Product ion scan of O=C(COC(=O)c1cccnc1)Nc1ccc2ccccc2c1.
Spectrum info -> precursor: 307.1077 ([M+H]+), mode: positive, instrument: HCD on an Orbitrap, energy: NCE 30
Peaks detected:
strong (above 30% of base peak): 124.0391 [C6H6NO2+] | medium (5-30%): 106.0286 [C6H4NO+], 156.0806 [C11H10N+], 184.0756 [C12H10NO+], 307.1076 [C18H15N2O3+] | weak (below 5%): 141.0697, 154.0650 [C11H8N+], 164.0341 [C8H6NO3+]
